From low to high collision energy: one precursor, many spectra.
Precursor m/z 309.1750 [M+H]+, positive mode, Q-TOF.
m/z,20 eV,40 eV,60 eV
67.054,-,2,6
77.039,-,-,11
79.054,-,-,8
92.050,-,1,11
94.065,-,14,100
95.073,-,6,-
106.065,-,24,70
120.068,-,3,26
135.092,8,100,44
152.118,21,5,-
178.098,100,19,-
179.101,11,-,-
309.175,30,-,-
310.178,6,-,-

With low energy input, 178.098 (C9H12N3O+) is the prominent product ion; with high energy input, 94.065 (C6H8N+) is.
Fragments	178.098 C9H12N3O+, 152.118 C8H14N3+, 135.092 C8H11N2+, 120.068 C7H8N2+, 106.065 C7H8N+, 94.065 C6H8N+, 92.050 C6H6N+, 77.039 C6H5+
Formula	C15H24N4OS
Smiles	CSC1CCC(NC(=O)NCc2cccc(N(C)C)n2)C1
